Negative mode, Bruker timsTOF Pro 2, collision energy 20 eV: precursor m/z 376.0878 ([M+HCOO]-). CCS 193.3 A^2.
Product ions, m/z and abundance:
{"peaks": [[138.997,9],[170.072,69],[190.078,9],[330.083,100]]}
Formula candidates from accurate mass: C15H14FN5OS (-2.2 ppm), C7H16ClF2N9S (-3.0 ppm), C16H15FN3O2P (+3.0 ppm), C14H19ClFN3OS (-7.7 ppm), C10H14FN7O3S (+10.0 ppm); 66 CHNOPSFCl formulas within 10 ppm. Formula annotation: C15H14FN5OS. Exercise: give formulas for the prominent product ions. 330.083 C15H13FN5OS-; 138.997 C5H3N2OS-. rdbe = 11. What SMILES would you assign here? O=C(NCc1nccs1)Nc1ccnn1Cc1ccccc1F.
